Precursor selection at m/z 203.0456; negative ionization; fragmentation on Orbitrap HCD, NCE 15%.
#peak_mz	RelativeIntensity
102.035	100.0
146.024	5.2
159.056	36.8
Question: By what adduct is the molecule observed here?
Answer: [M-H]-
Question: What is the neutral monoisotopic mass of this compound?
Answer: 204.0535
Question: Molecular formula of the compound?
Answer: C10H8N2O3
Question: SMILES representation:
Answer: Cn1nc(C(=O)O)c2ccccc2c1=O
